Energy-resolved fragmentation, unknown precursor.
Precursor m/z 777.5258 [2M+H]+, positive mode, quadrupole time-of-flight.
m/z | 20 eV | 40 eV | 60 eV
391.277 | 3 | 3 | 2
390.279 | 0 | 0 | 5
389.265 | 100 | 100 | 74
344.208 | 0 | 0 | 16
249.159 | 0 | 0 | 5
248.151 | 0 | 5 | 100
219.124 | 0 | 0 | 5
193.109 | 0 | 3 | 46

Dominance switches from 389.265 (C20H33N6O2+) to 248.151 (C12H18N5O+) across the collision energy range.
FORMULA	C20H32N6O2
NAME	6-(4-{[cyclohexyl(methyl)carbamoyl]methyl}piperazin-1-yl)-N,N-dimethylpyridazine-3-carboxamide
SMILES	C1CCCCC1N(C)C(=O)CN1CCN(c2ccc(C(=O)N(C)C)nn2)CC1
